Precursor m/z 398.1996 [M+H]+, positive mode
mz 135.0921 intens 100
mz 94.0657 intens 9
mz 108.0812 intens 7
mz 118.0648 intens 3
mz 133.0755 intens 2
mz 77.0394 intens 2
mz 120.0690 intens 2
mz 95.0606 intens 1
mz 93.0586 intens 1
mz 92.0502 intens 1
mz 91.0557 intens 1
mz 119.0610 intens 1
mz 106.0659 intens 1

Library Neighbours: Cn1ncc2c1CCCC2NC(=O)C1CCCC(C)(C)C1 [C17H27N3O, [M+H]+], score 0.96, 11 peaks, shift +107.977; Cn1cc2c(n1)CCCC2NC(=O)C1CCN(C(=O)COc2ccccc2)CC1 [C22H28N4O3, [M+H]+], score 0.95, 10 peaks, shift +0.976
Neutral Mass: 397.1914
Candidate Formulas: C12H26F2N9O2P (+2.0 ppm), C21H24FN5O2 (+2.3 ppm), C12H27F4N5O5 (-6.3 ppm); 67 CHNOPSFCl formulas within 10 ppm
Formula: C21H24FN5O2
Fragments: 135.0921 C8H11N2+; 108.0812 C7H10N+
Smiles: CN(C(=O)CCCc1nc(-c2ccc(F)cc2)no1)C1CCCc2c1cnn2C
Instrument: Bruker timsTOF Pro 2
Collision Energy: 60 eV
Ccs: 271.8
